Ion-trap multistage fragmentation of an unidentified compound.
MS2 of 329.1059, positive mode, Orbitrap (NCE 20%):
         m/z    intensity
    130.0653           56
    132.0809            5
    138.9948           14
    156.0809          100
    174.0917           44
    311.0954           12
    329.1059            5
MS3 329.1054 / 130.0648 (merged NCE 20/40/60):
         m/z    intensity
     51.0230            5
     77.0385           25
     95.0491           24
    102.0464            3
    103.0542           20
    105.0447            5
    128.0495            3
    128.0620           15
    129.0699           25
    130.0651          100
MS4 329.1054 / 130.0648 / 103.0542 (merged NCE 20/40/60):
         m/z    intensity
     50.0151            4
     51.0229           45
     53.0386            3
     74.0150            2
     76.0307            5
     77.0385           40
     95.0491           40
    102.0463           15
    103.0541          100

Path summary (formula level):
C18H18ClN2O2+, minus C9H10ClNO2 gives C9H8N+, minus CHN gives C8H7+
ADDUCT: [M+H]+
FORMULA: C18H17ClN2O2
SMILES: O=C(NC(CO)Cc1c[nH]c2ccccc12)c1ccc(Cl)cc1
